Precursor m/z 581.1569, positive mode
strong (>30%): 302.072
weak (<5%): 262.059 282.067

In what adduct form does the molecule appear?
[2M+Na]+
From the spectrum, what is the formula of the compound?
C10H12F3N3O3
Product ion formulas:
302.072 C10H12F3N3NaO3+
Instrument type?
Bruker timsTOF Pro 2
Which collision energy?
40 eV
Collision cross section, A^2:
232.2
